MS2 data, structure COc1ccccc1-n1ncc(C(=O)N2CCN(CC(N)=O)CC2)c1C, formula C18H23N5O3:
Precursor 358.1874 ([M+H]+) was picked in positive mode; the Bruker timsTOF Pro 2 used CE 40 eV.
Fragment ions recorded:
| m/z | rel. int. | ion |
|---|---|---|
| 215.0823 | 100 | C12H11N2O2+ |
| 200.0591 | 19 |  |
| 172.0640 | 7 |  |
| 183.0562 | 2 | C11H7N2O+ |
